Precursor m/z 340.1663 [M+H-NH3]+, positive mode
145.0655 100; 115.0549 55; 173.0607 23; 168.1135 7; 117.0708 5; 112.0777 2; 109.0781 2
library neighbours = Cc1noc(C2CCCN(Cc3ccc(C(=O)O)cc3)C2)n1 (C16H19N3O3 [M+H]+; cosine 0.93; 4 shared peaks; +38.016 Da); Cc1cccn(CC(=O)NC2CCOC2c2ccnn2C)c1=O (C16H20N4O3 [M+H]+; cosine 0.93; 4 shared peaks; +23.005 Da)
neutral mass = 356.1848
formula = C19H24N4O3
precursor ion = C19H22N3O3+
fragments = 173.0607 C11H9O2+; 145.0655 C10H9O+; 115.0549 C9H7+
rdbe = 10
smiles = Cc1noc(C2CCN(C(=O)C3(N)CCc4c(OC)cccc43)CC2)n1
instrument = Bruker timsTOF Pro 2
collision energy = 40 eV
ccs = 189.5
